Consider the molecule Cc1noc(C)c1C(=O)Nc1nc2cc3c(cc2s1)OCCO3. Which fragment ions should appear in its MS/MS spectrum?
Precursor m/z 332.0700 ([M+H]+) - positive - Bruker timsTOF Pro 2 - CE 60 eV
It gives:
209.0392	77	C9H9N2O2S+
181.0072	57	C7H5N2O2S+
153.0121	208	C6H5N2OS+
124.0397	68	C6H6NO2+
94.0293	25	C5H4NO+
82.0295	999	C4H4NO+
